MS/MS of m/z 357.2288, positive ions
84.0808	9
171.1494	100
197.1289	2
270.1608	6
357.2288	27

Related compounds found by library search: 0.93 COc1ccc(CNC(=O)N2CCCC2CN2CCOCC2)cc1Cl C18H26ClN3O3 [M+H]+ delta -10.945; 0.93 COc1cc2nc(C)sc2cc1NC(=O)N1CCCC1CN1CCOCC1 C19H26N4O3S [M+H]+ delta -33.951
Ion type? [M+H]+
Determine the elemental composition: C20H28N4O2
List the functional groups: tertiary amine, urea, benzene ring, indole, morpholine, pyrrolidine
Predicted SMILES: O=C(NCCc1c[nH]c2ccccc12)N1CCCC1CN1CCOCC1
MS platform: Orbitrap ID-X
CE: NCE 20
